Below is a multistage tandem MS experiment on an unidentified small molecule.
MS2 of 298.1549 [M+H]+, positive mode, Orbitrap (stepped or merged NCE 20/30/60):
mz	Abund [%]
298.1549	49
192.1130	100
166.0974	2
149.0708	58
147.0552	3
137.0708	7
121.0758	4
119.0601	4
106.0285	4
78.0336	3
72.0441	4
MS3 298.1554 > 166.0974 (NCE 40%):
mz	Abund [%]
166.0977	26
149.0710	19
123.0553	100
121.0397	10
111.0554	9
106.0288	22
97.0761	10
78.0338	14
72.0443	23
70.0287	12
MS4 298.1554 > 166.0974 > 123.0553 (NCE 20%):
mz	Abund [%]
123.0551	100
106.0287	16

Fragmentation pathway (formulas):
C17H20N3O2+ -(C9H8O)-> C8H12N3O+ -(C2H5N)-> C6H7N2O+
From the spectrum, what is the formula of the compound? C17H19N3O2
Elucidated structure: N1(c2ccc(C(=O)N(C)C)cn2)CCOc2ccccc2C1
